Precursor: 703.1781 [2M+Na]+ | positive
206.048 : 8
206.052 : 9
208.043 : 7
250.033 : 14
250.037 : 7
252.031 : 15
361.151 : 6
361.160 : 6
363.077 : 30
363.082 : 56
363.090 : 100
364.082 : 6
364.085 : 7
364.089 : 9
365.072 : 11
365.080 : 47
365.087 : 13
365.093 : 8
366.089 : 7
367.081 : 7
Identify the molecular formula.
C14H17ClN4O4
What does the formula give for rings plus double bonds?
8
Functional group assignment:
carboxylic acid, amide, morpholine, pyrrolidine, pyrimidine, aryl chloride
Suggested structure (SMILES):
O=C(O)C1COCCN1C(=O)c1nc(N2CCCC2)ncc1Cl
Which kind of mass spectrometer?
Bruker timsTOF Pro 2
Which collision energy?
40 eV
CCS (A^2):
247.4
